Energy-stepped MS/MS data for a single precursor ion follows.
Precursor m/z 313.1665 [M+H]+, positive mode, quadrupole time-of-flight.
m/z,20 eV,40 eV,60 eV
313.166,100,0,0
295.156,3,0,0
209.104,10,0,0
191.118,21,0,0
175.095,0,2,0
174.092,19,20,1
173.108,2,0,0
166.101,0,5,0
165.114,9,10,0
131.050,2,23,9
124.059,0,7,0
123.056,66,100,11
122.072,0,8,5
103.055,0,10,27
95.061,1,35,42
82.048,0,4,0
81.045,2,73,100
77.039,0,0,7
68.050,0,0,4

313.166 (C17H21N4O2+) dominates at low energy and 81.045 (C4H5N2+) at high energy.
{"formula": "C17H20N4O2", "smiles": "O=C1CC(c2ccccc2)N(C(=O)CCc2c[nH]cn2)CCN1"}
